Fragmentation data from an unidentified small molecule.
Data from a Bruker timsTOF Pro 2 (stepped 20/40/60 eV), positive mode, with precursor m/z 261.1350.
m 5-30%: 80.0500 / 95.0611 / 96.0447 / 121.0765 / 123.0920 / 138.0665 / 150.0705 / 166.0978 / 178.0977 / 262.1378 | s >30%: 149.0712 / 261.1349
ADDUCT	[M+H]+
FORMULA	C13H16N4O2
RDBE	8
SMILES	C(NC(=O)c1cc(C2CC2)n(C)n1)c1cc(C)no1
NAME	5-cyclopropyl-1-methyl-N-[(3-methyl-1,2-oxazol-5-yl)methyl]-1H-pyrazole-3-carboxamide
